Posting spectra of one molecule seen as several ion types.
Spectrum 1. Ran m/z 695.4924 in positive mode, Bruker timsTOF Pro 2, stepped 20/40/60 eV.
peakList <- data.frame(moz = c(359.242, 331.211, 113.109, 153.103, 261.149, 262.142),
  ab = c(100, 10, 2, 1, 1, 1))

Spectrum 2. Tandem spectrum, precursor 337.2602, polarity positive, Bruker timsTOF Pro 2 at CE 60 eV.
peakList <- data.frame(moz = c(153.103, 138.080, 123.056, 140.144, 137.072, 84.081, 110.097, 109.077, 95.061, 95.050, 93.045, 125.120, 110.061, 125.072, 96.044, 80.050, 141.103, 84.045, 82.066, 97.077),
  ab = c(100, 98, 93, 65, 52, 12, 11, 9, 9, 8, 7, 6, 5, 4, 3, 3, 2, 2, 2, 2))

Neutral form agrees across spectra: 336.2516 from 695.4924 as [2M+Na]+, 336.2529 from 337.2602 as [M+H]+.
Best-fit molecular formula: C18H32N4O2. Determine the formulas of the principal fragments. from the [2M+Na]+ precursor, 359.242 C18H32N4NaO2+; 331.211 C16H28N4NaO2+. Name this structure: N-[(3-ethyl-5-methoxy-1-methyl-1H-pyrazol-4-yl)methyl]-3-methyl-2-(piperidin-1-yl)butanamide. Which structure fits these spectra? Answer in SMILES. CC(C)C(C(=O)NCc1c(CC)nn(C)c1OC)N1CCCCC1.
